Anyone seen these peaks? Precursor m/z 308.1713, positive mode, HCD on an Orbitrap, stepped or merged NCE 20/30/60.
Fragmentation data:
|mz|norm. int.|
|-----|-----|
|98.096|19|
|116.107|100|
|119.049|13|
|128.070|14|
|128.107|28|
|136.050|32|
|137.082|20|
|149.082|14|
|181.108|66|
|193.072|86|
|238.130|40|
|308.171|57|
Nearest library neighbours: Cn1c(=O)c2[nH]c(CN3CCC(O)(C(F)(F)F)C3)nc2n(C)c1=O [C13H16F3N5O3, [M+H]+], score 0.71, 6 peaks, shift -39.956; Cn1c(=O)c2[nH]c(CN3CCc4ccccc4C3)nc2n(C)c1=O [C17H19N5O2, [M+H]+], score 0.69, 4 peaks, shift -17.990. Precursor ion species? [M+H]+. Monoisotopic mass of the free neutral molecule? 307.1644. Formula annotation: C14H21N5O3. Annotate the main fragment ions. 238.130 C10H16N5O2+, 193.072 C8H9N4O2+, 181.108 C8H13N4O+. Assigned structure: CCCC(=O)NCC(=O)Nc1cnc(N2CCOCC2)nc1.
